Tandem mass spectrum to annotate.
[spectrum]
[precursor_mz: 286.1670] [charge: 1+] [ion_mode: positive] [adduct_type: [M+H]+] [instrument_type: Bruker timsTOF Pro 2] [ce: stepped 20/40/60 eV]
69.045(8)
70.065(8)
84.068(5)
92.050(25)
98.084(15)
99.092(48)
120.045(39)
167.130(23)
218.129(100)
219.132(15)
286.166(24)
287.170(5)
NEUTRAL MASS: 285.1590
PRECURSOR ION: C15H20N5O+
FRAGMENTS: 218.129 C12H16N3O+, 167.130 C8H15N4+, 120.045 C7H6NO+, 99.092 C5H11N2+, 92.050 C6H6N+
FORMULA: C15H19N5O
RDBE: 9
GROUPS: amide, tertiary amine, pyridine, piperazine, imidazole
SMILES: c1c[nH]c(C2CN(C(=O)Cc3cccnc3)CCN2C)n1
NAME: 1-[3-(1H-imidazol-2-yl)-4-methylpiperazin-1-yl]-2-(pyridin-3-yl)ethan-1-one
